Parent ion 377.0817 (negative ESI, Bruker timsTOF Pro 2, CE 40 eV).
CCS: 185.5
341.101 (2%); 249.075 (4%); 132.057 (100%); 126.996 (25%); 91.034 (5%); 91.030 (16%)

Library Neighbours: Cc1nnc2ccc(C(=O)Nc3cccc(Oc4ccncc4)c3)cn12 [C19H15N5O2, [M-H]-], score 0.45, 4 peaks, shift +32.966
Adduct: [M-H]-
Formula: C20H15ClN4O2
Smiles: Cc1nnc2ccc(C(=O)Nc3ccccc3Oc3ccccc3Cl)cn12
